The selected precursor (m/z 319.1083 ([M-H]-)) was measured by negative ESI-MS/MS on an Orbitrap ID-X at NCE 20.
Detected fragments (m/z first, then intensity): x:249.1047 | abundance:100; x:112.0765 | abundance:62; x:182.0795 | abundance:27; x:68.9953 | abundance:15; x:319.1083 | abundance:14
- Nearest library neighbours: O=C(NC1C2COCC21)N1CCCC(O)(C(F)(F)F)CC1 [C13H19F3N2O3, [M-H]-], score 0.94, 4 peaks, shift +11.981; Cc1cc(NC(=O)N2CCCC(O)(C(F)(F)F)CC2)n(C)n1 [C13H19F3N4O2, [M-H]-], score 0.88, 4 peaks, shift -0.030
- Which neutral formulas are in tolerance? C16H20ClF3O (+0.3 ppm), C14H16F4N2O2 (+2.5 ppm), C12H16N8OS (-3.8 ppm), C19H19ClF2 (+3.9 ppm); 28 CHNOPSFCl formulas within 5 ppm
- What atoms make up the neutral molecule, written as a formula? C14H16F4N2O2
- Structure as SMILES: C1CN(C(=O)Nc2cccc(F)c2)CCC1C(O)C(F)(F)F
